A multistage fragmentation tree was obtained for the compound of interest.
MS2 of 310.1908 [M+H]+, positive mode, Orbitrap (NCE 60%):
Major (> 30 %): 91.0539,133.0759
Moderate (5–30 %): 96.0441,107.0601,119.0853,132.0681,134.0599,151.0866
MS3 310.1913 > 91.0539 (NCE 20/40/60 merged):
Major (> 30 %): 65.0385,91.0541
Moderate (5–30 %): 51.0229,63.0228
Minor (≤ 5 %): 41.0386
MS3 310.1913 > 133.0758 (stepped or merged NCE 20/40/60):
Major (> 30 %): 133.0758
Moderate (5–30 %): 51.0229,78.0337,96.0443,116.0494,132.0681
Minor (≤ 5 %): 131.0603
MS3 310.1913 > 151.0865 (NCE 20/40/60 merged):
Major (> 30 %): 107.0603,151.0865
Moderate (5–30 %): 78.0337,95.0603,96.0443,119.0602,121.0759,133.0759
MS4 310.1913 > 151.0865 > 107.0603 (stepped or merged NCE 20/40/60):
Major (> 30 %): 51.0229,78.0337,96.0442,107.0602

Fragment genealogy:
C19H24N3O+ -(C12H17N3O)-> C7H7+
C19H24N3O+ -(C11H15NO)-> C8H9N2+
C19H24N3O+ -(C11H13N)-> C8H11N2O+ -(C2H4O)-> C6H7N2+
FORMULA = C19H23N3O
SMILES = CCC(C(=O)N(C)C1CN(c2ccccn2)C1)c1ccccc1
